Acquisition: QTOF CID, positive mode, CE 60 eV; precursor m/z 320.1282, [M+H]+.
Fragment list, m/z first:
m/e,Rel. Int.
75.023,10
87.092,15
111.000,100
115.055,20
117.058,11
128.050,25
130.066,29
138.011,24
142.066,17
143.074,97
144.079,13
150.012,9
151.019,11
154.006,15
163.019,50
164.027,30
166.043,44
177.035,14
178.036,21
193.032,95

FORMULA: C15H18ClN5O
SMILES: CCc1c(C(=O)N2CCNCC2)nnn1-c1cccc(Cl)c1
